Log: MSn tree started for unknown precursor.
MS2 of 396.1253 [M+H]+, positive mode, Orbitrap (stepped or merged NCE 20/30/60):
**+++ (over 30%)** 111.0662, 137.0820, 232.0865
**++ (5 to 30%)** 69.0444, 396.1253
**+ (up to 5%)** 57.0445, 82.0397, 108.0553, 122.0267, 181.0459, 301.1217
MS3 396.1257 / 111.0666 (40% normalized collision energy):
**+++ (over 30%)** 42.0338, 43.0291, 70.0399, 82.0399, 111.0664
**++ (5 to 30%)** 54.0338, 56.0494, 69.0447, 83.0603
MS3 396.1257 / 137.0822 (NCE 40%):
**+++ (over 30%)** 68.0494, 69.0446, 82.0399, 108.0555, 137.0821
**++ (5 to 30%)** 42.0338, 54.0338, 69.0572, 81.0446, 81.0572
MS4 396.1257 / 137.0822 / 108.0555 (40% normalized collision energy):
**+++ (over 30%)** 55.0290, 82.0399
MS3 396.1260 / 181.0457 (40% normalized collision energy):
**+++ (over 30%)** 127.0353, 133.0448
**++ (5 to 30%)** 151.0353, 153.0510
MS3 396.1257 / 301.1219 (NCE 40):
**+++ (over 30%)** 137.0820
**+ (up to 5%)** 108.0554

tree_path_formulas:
C17H23ClN5O2S+, minus C13H16ClNO2S gives C4H7N4+
C17H23ClN5O2S+, minus C11H14ClNO2S gives C6H9N4+, minus CH3N gives C5H6N3+
C17H23ClN5O2S+, minus CH5NO2S gives C16H18ClN4+
Question: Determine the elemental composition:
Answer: C17H22ClN5O2S
Question: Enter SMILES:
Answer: CC(NS(C)(=O)=O)c1nnc(N2CC=C(c3cccc(Cl)c3)CC2)n1C
